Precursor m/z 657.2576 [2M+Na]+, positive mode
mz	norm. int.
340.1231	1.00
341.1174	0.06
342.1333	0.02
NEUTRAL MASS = 317.1340
FORMULA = C17H17F2N3O
FRAGMENTS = 340.1231 C17H17F2N3NaO+
INSTRUMENT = Bruker timsTOF Pro 2
COLLISION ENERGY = 40 eV
CCS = 240.9
